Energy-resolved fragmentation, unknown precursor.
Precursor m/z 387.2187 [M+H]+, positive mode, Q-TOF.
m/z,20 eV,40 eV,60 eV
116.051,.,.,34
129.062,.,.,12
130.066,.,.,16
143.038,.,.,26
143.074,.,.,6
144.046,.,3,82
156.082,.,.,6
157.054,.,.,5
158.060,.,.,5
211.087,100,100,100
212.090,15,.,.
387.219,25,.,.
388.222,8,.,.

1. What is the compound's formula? C24H26N4O
2. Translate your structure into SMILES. N#CCCCn1cc(C(=O)N2CCN(Cc3ccccc3)CC2)c2ccccc21
